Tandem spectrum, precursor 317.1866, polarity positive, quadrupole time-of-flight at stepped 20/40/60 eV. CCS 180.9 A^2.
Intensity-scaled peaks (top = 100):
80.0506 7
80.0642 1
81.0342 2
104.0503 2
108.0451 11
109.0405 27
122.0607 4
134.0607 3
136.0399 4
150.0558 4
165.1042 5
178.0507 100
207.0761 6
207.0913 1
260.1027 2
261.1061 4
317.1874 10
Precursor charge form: [M+H-H2O]+. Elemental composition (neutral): C18H26N2O4. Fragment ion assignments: 207.0761 C10H11N2O3+, 178.0507 C9H8NO3+, 165.1042 C9H13N2O+, 108.0451 C6H6NO+, 80.0506 C5H6N+. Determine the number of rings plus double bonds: 7. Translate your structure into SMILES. N(CC(C)(C)C1(O)CCCC1)C(=O)c1cc(NC(C)=O)ccc1O.
